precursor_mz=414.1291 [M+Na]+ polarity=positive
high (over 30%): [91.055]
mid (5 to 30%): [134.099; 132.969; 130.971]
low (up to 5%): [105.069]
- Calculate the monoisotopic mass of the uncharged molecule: 391.1395
- Possible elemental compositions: C21H20F3NO3 (+0.9 ppm), C18H21F4NO4 (-2.0 ppm), C11H27ClN5O6P (+2.9 ppm), C18H27ClFNO3S (+3.7 ppm), C16H29ClF3NS2 (+4.3 ppm); 116 CHNOPSFCl formulas within 10 ppm
- Which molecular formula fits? C21H20F3NO3
- Telltale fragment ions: 91.055 = benzyl/tropylium
- Can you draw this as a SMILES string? O=C(O)C1CN(C(=O)c2ccccc2CCC(F)(F)F)CC1c1ccccc1
- Instrument: Bruker timsTOF Pro 2
- Collision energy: 60 eV
- Collision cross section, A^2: 192.2
